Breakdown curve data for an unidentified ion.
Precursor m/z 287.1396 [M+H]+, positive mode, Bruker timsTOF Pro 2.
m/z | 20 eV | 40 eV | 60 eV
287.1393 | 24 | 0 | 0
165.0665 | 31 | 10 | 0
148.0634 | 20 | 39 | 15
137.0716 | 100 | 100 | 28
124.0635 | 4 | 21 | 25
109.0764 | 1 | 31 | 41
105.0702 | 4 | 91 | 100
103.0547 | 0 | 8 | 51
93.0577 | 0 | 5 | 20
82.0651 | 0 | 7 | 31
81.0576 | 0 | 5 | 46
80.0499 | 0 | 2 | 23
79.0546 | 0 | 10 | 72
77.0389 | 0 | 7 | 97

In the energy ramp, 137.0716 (C7H9N2O+) starts as the base peak and 105.0702 (C8H9+) ends as it.
Neutral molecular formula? C16H18N2O3
Molecular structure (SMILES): Cc1cccc(C)c1OCC(=O)Nc1cccn(C)c1=O
